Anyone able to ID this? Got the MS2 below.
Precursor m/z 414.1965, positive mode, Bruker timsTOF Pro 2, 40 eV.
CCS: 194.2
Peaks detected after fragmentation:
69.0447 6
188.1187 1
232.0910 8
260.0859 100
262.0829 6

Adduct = [M+H]+
Formula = C21H27N5O2S
Smiles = n1nc(C)n(-c2cc(C)ccc2C)c1SCC(=O)N1CCN(C(=O)C2CC2)CC1
